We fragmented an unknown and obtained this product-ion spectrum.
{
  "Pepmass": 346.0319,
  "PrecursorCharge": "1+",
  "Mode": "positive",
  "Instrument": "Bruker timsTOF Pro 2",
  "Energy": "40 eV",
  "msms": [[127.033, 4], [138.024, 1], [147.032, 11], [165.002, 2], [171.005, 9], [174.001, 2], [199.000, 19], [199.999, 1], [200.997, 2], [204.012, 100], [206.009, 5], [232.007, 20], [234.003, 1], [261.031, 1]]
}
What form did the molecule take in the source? [M+H]+
Provide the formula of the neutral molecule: C15H11N3O3S2
Deduced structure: CN(C(=O)c1cnc(-c2ccc3c(c2)OCO3)s1)c1nccs1
Name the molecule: 2-(1,3-dioxaindan-5-yl)-N-methyl-N-(1,3-thiazol-2-yl)-1,3-thiazole-5-carboxamide
